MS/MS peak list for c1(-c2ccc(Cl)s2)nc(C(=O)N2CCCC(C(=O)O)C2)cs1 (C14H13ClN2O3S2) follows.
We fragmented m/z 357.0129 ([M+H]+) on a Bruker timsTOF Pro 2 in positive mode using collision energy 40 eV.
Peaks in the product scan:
peak_mz = 155.968; int = 31 / peak_mz = 199.940; int = 15 / peak_mz = 227.934; int = 100 / peak_mz = 245.945; int = 10
CCS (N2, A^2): 176.6
